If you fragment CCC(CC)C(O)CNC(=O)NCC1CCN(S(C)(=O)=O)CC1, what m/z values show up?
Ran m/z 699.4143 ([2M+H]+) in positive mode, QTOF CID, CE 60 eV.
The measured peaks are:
abundant: 176.0746 [C7H14NO2S+] / 132.1390 [C7H18NO+] / 114.1282 [C7H16N+] / 193.1006 [C7H17N2O2S+]. less abundant: 97.1012 [C7H13+] / 248.1059 [C9H18N3O3S+].
CCS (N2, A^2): 248.1
